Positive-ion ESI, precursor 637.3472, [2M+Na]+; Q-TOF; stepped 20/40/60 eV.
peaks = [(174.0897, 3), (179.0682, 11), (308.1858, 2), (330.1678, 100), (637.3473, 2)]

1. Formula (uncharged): C17H25NO4
2. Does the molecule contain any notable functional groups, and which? carboxylic acid, amide, benzene ring
3. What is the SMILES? CCOc1cc(NC(=O)CC(CC)(CC)C(=O)O)ccc1C
4. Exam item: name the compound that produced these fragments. 3-[(3-ethoxy-4-methylphenyl)carbamoyl]-2,2-diethylpropanoic acid
